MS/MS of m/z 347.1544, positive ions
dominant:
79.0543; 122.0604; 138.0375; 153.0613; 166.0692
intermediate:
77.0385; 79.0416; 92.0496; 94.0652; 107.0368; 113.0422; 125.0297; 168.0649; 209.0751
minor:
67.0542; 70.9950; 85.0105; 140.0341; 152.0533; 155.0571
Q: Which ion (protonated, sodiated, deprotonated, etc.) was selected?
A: [M+H]+
Q: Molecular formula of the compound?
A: C17H22N4O2S
Q: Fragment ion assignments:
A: 166.0692 C9H12NS+, 153.0613 C8H11NS+, 122.0604 C7H8NO+
Q: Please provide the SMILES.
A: COc1cccc(CNC(=O)NCCc2nc3c(s2)CCCC3)n1
Q: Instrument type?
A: Bruker timsTOF Pro 2
Q: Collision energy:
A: 60 eV
Q: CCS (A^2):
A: 183.1
